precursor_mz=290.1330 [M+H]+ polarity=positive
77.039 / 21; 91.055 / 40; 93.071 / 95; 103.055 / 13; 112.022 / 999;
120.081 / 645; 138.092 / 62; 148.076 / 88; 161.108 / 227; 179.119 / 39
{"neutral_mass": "289.1249", "candidate_formulas": "C12H20FN3O2S (-1.0 ppm), C12H17F6N (-2.8 ppm), C15H19N3OS (+2.9 ppm), C9H21F2N3O3S (-5.0 ppm); 27 CHNOPSFCl formulas within 10 ppm", "formula": "C15H19N3OS", "precursor_ion": "C15H20N3OS+", "fragments": "179.119 C10H15N2O+; 161.108 C10H13N2+; 148.076 C9H10NO+; 120.081 C8H10N+; 112.022 C5H6NS+; 91.055 C7H7+", "name": "N-methyl-5-(propan-2-yl)-N-[2-(1,3-thiazol-2-yl)ethyl]pyridine-2-carboxamide", "smiles": "CC(C)c1ccc(C(=O)N(C)CCc2nccs2)nc1", "instrument": "Bruker timsTOF Pro 2", "collision_energy": "40 eV", "ccs": "168.3"}
